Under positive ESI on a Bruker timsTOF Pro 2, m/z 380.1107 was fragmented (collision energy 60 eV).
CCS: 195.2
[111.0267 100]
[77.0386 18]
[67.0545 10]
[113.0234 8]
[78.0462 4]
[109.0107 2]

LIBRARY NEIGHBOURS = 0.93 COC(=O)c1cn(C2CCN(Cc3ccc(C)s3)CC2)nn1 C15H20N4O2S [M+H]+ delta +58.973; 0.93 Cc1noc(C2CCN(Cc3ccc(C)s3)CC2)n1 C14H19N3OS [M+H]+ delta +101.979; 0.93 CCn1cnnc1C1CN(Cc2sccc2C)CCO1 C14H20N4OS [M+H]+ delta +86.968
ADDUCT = [M+H]+
FORMULA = C17H21N3O3S2
FRAGMENTS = 111.0267 C6H7S+; 78.0462 C6H6+; 77.0386 C6H5+
DIAGNOSTIC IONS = 77.0386 = phenyl
SMILES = CC(c1cccs1)N(C)CC(=O)N1CCc2cc(S(N)(=O)=O)ccc21
NAME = 1-(2-{methyl[1-(thiophen-2-yl)ethyl]amino}acetyl)-2,3-dihydro-1H-indole-5-sulfonamide
